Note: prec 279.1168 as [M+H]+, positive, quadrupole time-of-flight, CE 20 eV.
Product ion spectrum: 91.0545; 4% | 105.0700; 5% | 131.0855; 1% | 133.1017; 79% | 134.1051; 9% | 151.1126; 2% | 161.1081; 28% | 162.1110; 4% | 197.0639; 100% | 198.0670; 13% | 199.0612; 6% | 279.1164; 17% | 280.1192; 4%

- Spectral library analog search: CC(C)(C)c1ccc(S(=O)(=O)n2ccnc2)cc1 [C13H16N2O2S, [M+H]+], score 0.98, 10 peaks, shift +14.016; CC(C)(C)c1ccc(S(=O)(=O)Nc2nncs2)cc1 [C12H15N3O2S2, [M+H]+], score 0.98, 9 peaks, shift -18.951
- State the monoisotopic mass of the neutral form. 278.1089
- Candidate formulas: C14H15F5 (+0.5 ppm), C14H18N2O2S (+2.2 ppm), C7H15FN8OS (+7.8 ppm), C15H19O3P (+8.4 ppm); 28 CHNOPSFCl formulas within 10 ppm
- Best-fit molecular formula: C14H18N2O2S
- Peak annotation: 197.0639 C10H13O2S+; 133.1017 C10H13+
- Key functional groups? benzene ring; pyrazole
- Identify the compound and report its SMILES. Cc1ccn(S(=O)(=O)c2ccc(C(C)(C)C)cc2)n1
- Can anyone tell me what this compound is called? 1-(4-tert-butylbenzenesulfonyl)-3-methyl-1H-pyrazole
